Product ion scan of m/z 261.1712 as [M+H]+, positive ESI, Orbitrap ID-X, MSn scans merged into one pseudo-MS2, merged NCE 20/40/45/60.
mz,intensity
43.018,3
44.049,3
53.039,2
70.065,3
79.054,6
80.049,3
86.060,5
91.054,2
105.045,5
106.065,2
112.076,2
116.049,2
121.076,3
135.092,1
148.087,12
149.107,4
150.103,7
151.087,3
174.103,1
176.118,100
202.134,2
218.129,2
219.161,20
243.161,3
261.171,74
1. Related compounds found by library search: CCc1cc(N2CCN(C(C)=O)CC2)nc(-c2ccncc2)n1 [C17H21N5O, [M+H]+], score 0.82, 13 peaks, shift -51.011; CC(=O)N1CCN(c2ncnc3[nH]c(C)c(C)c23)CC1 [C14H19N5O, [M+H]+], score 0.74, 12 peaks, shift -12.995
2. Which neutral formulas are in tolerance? C14H20N4O (+0.8 ppm), C14H28S2 (+2.6 ppm), C11H21FN4O2 (-3.6 ppm)
3. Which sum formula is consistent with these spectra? C14H20N4O
4. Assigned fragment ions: 219.161 C12H19N4+; 176.118 C10H14N3+; 150.103 C8H12N3+; 148.087 C8H10N3+; 86.060 C4H8NO+
5. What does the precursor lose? C2H2O (ketene) to 219.161
6. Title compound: 1-[4-(5,6,7,8-tetrahydroquinazolin-2-yl)piperazin-1-yl]ethan-1-one
7. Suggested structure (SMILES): CC(=O)N1CCN(c2ncc3c(n2)CCCC3)CC1
